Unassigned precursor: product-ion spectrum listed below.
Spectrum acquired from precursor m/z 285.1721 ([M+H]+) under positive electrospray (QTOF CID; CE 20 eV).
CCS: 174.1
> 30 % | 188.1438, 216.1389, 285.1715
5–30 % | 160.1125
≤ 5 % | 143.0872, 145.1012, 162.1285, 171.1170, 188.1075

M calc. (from [M+H]+): 285.1721 - 1.0073 = 284.1648 Da
Formula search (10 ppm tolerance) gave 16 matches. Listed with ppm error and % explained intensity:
C13H21FN4O2 -0.1 ppm, 97%
C16H20N4O +3.9 ppm, 99%
C11H26FN2O3P -5.9 ppm, 90%
best_formula=C16H20N4O ppm_error=+3.9 rdbe=9
Main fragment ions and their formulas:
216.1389 C14H18NO+, loss of C2H3N3
188.1438 C13H18N+, loss of C3H3N3O
160.1125 C11H14N+, loss of C5H7N3O
Final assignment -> 1-(3-benzylpyrrolidin-1-yl)-2-(1H-1,2,4-triazol-1-yl)propan-1-one, C16H20N4O, CC(C(=O)N1CCC(Cc2ccccc2)C1)n1cncn1
